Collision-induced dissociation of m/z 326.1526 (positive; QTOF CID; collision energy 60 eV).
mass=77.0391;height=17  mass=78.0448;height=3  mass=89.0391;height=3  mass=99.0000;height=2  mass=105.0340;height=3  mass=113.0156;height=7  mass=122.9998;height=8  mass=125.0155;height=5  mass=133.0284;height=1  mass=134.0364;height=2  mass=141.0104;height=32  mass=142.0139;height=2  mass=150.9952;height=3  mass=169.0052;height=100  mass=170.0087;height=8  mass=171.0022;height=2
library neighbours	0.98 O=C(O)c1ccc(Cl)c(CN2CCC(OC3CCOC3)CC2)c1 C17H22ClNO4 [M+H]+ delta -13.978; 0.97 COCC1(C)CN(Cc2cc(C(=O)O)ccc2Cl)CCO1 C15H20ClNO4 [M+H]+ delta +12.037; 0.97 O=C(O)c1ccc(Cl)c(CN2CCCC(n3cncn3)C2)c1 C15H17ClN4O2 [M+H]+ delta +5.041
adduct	[M+H]+
neutral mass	325.1445
candidate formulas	C17H24ClNO3 (+2.6 ppm), C15H21ClFN5 (-5.0 ppm), C10H20F5N3O3 (+8.7 ppm); 37 CHNOPSFCl formulas within 10 ppm
formula	C17H24ClNO3
diagnostic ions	125.0155 = chlorobenzyl, 105.0340 = benzoyl, 77.0391 = phenyl
smiles	C1CCN(Cc2cc(C(=O)O)ccc2Cl)CCC1OCCC
